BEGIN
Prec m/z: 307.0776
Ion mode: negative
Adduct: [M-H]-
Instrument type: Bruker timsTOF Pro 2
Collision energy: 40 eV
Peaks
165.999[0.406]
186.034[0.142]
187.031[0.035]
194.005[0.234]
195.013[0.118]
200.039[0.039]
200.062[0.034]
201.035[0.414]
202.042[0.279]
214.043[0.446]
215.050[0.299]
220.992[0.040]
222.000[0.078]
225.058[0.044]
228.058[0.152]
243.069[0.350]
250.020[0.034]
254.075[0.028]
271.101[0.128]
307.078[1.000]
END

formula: C14H14ClFN4O
smiles: NC1CCN(C(=O)c2c[nH]nc2-c2ccc(F)c(Cl)c2)C1
name: 1-[3-(3-chloro-4-fluorophenyl)-1H-pyrazole-4-carbonyl]pyrrolidin-3-amine
